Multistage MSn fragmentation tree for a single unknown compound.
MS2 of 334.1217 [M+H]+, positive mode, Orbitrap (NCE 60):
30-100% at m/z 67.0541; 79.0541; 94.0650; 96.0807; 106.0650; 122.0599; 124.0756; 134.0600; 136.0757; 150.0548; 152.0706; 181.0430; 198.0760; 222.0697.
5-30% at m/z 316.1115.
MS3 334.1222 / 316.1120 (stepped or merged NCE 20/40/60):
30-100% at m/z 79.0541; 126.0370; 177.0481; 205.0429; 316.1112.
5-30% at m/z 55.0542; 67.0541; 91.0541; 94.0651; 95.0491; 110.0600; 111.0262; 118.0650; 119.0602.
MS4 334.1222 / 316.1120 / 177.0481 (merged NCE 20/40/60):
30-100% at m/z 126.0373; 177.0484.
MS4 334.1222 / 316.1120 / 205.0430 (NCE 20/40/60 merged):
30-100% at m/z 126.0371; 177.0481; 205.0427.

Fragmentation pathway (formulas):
C16H20N3O3S+, minus H2O gives C16H18N3O2S+
FORMULA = C16H19N3O3S
SMILES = O=C(Nc1nc2c(s1)CCCC2)c1coc(C2CCOCC2)n1
